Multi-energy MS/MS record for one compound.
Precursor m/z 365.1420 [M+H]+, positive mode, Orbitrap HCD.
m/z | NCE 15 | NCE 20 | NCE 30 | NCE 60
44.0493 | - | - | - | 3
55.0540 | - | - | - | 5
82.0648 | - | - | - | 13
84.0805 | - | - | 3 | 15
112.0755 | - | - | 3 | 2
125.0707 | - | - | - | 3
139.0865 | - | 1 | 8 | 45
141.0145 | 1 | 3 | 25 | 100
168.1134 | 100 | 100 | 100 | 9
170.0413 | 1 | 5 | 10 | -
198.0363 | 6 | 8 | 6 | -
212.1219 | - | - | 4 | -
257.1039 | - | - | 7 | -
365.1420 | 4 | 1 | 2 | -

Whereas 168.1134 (C8H14N3O+) is the most intense fragment under gentle conditions, 141.0145 (C7H3F2O+) prevails under harsh ones.
Q: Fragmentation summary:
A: 170.0413 C8H6F2NO+; 168.1134 C8H14N3O+; 141.0145 C7H3F2O+; 139.0865 C7H11N2O+; 84.0805 C5H10N+; 82.0648 C5H8N+
Q: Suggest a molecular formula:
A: C17H18F2N4O3
Q: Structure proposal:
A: Cc1noc(C2CCCN(C(=O)CNC(=O)c3ccc(F)c(F)c3)C2)n1
